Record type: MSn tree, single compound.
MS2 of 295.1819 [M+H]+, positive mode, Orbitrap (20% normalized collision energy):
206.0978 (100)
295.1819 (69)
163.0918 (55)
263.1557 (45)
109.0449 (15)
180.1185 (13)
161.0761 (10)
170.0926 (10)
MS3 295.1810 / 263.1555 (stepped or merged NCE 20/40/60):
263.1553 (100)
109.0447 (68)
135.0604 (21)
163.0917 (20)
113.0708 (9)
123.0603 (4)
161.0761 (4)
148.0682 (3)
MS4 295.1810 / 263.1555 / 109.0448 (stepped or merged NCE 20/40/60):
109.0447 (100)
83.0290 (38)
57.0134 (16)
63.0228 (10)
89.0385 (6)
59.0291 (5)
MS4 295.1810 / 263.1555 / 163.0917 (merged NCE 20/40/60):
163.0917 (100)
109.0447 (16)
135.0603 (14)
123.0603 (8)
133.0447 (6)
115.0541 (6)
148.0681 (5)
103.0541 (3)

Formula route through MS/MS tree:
C16H24FN2O2+, minus CH4O gives C15H20FN2O+, minus C8H14N2O gives C7H6F+
C16H24FN2O2+, minus CH4O gives C15H20FN2O+, minus C4H8N2O gives C11H12F+
Which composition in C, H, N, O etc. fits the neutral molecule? C16H23FN2O2. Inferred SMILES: COCC(C)NC(=O)N1CCC(Cc2ccc(F)cc2)C1.
